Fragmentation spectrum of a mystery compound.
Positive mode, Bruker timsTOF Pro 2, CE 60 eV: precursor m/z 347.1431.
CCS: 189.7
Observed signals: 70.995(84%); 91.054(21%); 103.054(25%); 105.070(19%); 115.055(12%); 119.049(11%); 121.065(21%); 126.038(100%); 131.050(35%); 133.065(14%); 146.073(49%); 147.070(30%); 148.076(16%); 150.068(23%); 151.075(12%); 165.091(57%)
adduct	[M+H]+
formula	C18H22N2O3S
smiles	CCc1nc(CC(=O)N2CCc3cc(OC)c(OC)cc3C2)cs1
name	1-(6,7-dimethoxy-1,2,3,4-tetrahydroisoquinolin-2-yl)-2-(2-ethyl-1,3-thiazol-4-yl)ethan-1-one
